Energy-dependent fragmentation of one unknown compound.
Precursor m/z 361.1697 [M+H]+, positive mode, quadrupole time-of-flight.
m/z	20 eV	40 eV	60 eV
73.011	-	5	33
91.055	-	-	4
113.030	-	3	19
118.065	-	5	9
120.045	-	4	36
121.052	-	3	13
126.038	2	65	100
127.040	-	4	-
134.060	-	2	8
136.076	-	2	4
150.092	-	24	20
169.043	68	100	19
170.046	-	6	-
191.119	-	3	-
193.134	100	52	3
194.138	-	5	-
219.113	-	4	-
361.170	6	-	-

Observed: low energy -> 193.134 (C11H17N2O+) base peak; high energy -> 126.038 (C6H8NS+) base peak.
{"formula": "C18H24N4O2S", "smiles": "COc1ccccc1N1CCN(C(=O)NCCc2ncc(C)s2)CC1", "name": "4-(2-methoxyphenyl)-N-[2-(5-methyl-1,3-thiazol-2-yl)ethyl]piperazine-1-carboxamide"}
